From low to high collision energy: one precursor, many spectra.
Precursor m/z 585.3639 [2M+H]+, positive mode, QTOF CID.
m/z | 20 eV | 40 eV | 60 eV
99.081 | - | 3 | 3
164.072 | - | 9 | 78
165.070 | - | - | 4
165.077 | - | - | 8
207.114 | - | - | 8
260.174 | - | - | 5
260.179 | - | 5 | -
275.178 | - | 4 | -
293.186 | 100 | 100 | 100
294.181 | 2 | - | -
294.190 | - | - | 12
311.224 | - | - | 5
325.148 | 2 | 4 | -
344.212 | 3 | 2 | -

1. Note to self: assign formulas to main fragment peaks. 293.186 C16H25N2O3+; 164.072 C9H10NO2+
2. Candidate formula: C16H24N2O3
3. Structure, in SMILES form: CN(CC1CCCOC1)C(=O)c1cc(O)nc(C(C)C)c1
